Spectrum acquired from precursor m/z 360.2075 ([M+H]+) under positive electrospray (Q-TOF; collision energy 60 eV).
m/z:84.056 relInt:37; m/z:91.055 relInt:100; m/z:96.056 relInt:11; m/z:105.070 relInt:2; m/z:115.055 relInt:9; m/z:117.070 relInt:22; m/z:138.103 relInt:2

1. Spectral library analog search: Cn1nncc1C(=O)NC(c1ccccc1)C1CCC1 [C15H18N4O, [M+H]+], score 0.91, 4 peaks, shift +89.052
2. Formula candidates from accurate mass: C15H27ClFN7 (+0.5 ppm), C10H24F3N9O2 (-0.8 ppm), C23H25N3O (+1.3 ppm); 39 CHNOPSFCl formulas within 10 ppm
3. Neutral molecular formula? C23H25N3O
4. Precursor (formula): C23H26N3O+
5. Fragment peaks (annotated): 117.070 C9H9+, 115.055 C9H7+, 96.056 C4H6N3+, 91.055 C7H7+, 84.056 C3H6N3+
6. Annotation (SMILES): O=C(Nc1ccnn1CC1CC1)C(CCc1ccccc1)c1ccccc1
7. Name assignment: N-[1-(cyclopropylmethyl)-1H-pyrazol-5-yl]-2,4-diphenylbutanamide
